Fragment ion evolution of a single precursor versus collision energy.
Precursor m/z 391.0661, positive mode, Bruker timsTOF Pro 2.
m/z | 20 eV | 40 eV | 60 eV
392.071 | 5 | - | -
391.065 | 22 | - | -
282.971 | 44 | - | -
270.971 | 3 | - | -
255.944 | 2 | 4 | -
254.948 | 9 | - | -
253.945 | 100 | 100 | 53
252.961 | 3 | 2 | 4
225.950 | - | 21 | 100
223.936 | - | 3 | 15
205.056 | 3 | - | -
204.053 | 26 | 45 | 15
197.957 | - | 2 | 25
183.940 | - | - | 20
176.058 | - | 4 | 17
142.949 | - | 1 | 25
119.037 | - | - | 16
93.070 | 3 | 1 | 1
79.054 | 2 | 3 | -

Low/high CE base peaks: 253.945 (C9H5BrNO3+) / 225.950 (C8H5BrNO2+).
{"adduct": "[M+H]+", "fragments": "282.971 C10H8BrN2O3+, 253.945 C9H5BrNO3+, 225.950 C8H5BrNO2+, 223.936 C8H3BrNO2+, 204.053 C10H8N2O3+, 197.957 C7H5BrNO+, 183.940 C6H3BrNO+, 176.058 C9H8N2O2+", "formula": "C18H19BrN2O3", "smiles": "O=C1COc2cc(C(=O)N3CC(C4CC4)C3C3CC3)c(Br)cc2N1"}
